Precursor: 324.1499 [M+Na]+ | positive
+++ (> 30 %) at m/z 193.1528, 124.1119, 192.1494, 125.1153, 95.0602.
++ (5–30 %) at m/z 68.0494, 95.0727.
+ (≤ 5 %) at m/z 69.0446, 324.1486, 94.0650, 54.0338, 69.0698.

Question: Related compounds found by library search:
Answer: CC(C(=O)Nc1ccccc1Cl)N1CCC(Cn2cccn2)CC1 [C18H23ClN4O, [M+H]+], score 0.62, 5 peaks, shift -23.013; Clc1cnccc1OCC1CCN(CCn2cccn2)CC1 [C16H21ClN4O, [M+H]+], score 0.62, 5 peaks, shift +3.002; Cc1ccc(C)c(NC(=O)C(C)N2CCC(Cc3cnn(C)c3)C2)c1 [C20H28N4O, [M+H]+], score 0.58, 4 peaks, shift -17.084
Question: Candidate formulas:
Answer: C15H25FNO2P (0.0 ppm), C17H23N3S (-2.0 ppm), C11H22F3N3O3 (-2.1 ppm), C13H26ClF2NO2 (-4.4 ppm), C9H22ClF2N7 (+4.5 ppm); 11 CHNOPSFCl formulas within 5 ppm
Question: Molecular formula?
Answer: C17H23N3S
Question: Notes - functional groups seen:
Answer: tertiary amine, benzene ring, piperazine, thiazole
Question: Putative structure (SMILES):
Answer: Cc1nc(C)c(CN2CCN(Cc3ccccc3)CC2)s1
Question: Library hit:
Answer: 1-benzyl-4-[(2,4-dimethyl-1,3-thiazol-5-yl)methyl]piperazine
Question: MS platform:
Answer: Orbitrap ID-X, MSn scans merged into one pseudo-MS2
Question: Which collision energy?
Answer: stepped or merged NCE 15/20/40/60
